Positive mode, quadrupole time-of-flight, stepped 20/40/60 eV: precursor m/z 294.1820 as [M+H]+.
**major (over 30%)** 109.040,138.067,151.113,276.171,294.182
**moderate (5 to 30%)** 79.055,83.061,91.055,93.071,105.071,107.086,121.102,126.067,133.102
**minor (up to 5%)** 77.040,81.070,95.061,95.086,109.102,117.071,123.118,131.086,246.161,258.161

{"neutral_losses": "H2O (water) to 276.171", "formula": "C15H23N3O3", "smiles": "Cn1nccc1C(=O)NCC1CCC2(CCOCC2)C1O", "name": "N-({1-hydroxy-8-oxaspiro[4.5]decan-2-yl}methyl)-1-methyl-1H-pyrazole-5-carboxamide"}
